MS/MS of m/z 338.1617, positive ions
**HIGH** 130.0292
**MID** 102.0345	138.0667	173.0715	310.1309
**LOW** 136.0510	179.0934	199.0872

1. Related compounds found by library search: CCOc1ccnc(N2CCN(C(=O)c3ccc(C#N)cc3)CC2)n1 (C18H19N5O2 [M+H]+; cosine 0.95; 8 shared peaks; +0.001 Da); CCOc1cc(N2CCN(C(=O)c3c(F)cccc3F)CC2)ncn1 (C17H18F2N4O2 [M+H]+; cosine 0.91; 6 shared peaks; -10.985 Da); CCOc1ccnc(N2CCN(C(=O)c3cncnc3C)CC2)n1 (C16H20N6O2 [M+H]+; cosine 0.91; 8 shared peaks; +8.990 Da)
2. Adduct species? [M+H]+
3. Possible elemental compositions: C18H19N5O2 (+1.6 ppm), C13H19F4N5O (+5.5 ppm), C18H24FNO2S (+9.6 ppm); 38 CHNOPSFCl formulas within 10 ppm
4. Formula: C18H19N5O2
5. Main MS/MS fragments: 173.0715 C10H9N2O+, 130.0292 C8H4NO+, 102.0345 C7H4N+
6. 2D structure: CCOc1ccnc(N2CCN(C(=O)c3cccc(C#N)c3)CC2)n1
7. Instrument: Bruker timsTOF Pro 2
8. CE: 40 eV
9. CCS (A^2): 179.9
